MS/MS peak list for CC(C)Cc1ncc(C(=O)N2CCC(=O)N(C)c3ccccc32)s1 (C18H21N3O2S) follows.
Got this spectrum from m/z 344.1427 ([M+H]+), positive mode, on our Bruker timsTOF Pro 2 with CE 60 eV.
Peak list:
{83.990 (29) = C3H2NS+; 92.050 (13) = C6H6N+; 98.006 (17) = C4H4NS+; 99.014 (4) = C4H5NS+; 119.061 (6) = C7H7N2+; 126.001 (6) = C5H4NOS+; 133.077 (48) = C8H9N2+; 140.054 (100) = C7H10NS+; 142.050 (7); 149.071 (10) = C8H9N2O+; 161.072 (26) = C9H9N2O+; 168.048 (3) = C8H10NOS+}
CCS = 183.6
